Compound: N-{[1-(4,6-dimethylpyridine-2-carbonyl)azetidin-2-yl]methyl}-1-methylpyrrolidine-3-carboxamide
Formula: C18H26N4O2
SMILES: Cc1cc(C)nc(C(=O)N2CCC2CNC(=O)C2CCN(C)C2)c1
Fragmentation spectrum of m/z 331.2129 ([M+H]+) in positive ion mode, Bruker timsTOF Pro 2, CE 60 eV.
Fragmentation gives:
ABUNDANT [30-100%]: 84.0809 [C5H10N+] 106.0654 [C7H8N+]
LESS ABUNDANT [5-30%]: 69.0337 [C4H5O+] 77.0384 [C6H5+] 79.0542 82.0652 [C5H8N+]
LOW ABUNDANCE [0-5%]: 70.0649 [C4H8N+] 94.0650 [C6H8N+] 112.0759 [C6H10NO+] 133.0772 [C8H9N2+]
CCS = 179.8
